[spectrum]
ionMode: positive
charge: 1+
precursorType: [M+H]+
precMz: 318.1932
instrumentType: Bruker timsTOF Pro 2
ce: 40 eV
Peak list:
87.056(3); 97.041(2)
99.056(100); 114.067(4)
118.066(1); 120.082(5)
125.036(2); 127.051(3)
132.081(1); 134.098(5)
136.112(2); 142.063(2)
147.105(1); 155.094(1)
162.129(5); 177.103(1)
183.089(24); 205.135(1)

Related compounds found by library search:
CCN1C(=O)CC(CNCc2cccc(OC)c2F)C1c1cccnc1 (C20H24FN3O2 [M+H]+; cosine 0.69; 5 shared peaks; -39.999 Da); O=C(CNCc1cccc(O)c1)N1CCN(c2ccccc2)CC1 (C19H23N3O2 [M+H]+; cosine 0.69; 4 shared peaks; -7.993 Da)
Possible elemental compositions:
C13H24FN5O3 (-1.2 ppm), C16H23N5O2 (+2.4 ppm), C10H25F2N5O4 (-4.8 ppm); 15 CHNOPSFCl formulas within 10 ppm
What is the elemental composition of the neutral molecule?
C16H23N5O2
Which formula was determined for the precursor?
C16H24N5O2+
Assign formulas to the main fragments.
183.089 C7H11N4O2+, 162.129 C11H16N+, 134.098 C9H12N+, 120.082 C8H10N+, 99.056 C4H7N2O+
Substructures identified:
aniline nitrogen, urea, benzene ring
Write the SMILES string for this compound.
C(=O)(NCCN(CC)c1ccccc1C)NCc1nc(C)no1
Can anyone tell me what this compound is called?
1-{2-[ethyl(2-methylphenyl)amino]ethyl}-3-[(3-methyl-1,2,4-oxadiazol-5-yl)methyl]urea
